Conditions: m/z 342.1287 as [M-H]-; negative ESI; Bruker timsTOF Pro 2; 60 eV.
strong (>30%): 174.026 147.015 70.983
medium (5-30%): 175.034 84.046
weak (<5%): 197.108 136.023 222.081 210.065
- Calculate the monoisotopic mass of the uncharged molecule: 343.1354
- Which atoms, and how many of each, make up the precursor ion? C18H20N3O2S-
- Major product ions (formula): 175.034 C9H7N2S-; 174.026 C9H6N2S-; 84.046 C4H6NO-
- The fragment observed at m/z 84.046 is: C4H6NO-
- Neutral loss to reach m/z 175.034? C9H13NO2
- Composition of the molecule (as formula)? C18H21N3O2S
- What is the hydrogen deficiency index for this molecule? 10
- Which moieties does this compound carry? amide; lactam; benzene ring; thiazole
- Deduced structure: C1CC(=O)N(C(C(=O)Nc2cnc(-c3ccccc3)s2)C(C)C)C1
